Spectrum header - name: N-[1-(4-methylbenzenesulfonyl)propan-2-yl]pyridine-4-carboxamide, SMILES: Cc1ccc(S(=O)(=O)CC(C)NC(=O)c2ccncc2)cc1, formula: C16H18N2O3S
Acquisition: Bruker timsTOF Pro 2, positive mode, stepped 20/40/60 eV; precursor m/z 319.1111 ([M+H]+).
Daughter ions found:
78.0339 59 C5H4N+
79.0418 140 C5H5N+
80.0492 53 C5H6N+
91.0548 35 C7H7+
92.0500 39
93.0579 547
106.0294 106 C6H4NO+
106.0658 390
120.0812 32
121.0764 45 C7H9N2+
121.0892 27
123.0559 58 C6H7N2O+
135.0926 52 C8H11N2+
149.0718 44 C8H9N2O+
155.0165 59 C7H7O2S+
163.0874 107 C9H11N2O+
197.0636 21 C10H13O2S+
319.1114 999 C16H19N2O3S+
CCS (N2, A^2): 181.9
